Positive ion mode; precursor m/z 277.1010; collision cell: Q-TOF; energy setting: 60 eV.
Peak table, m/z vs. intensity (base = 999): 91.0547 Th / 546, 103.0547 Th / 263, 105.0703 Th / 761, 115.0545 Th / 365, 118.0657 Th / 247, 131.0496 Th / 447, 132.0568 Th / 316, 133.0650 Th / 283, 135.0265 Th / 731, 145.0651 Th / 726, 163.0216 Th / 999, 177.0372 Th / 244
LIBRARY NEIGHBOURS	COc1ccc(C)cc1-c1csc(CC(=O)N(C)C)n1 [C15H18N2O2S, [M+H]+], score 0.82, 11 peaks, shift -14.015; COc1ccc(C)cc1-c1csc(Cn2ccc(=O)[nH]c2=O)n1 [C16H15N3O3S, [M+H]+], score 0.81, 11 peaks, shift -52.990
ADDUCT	[M+H]+
NEUTRAL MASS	276.0932
CANDIDATE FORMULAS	C10H19ClF2O4 (-1.0 ppm), C14H16N2O2S (+1.7 ppm), C9H11F3N6O (-3.3 ppm), C13H21ClO2S (-4.9 ppm), C15H17O3P (+7.9 ppm); 36 CHNOPSFCl formulas within 10 ppm
FORMULA	C14H16N2O2S
SMILES	CNC(=O)Cc1nc(-c2ccc(C)cc2OC)cs1
